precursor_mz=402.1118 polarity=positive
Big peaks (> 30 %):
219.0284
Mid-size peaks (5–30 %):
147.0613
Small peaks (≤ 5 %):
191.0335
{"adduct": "[M+H]+", "candidate_formulas": "C9H23ClF3N7OS2 (-0.2 ppm), C20H20FN3OS2 (+3.3 ppm), C10H18F2N7O6P (+5.2 ppm); 175 CHNOPSFCl formulas within 10 ppm", "formula": "C20H20FN3OS2", "fragments": "219.0284 C12H8FOS+", "rdbe": "12", "smiles": "Cc1cnc(N2CCN(C(=O)c3cc(C)c(-c4ccc(F)cc4)s3)CC2)s1", "instrument": "Bruker timsTOF Pro 2", "collision_energy": "40 eV", "ccs": "195.8"}
